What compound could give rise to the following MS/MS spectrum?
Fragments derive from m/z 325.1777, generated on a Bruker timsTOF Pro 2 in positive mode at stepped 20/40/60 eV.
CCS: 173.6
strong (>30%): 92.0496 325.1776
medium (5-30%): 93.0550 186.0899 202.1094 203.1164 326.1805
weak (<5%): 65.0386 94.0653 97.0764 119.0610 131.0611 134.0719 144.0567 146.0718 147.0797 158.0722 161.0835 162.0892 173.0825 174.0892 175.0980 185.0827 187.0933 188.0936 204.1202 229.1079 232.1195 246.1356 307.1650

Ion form [M+H]+; neutral M computed as 325.1777 - 1.0073 = 324.1704.
34 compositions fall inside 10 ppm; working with C17H20N6O (+1.7 ppm; RDBE 11).
Interpretation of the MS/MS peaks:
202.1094 C10H12N5+, loss of C7H9NO
185.0827 C10H9N4+, loss of C7H12N2O
175.0980 C9H11N4+, loss of C8H10N2O
92.0496 C6H6N+, loss of C11H15N5O
Annotated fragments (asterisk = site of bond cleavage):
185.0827 *c1cncc(N(*)Cc2cccnc2)n1
175.0980 *c1cncc(-n2nc(C)cc2C)n1
92.0496 *Cc1cccnc1
Candidate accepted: n1cc(N(CCO)Cc2cccnc2)nc(-n2nc(C)cc2C)c1, C17H20N6O.
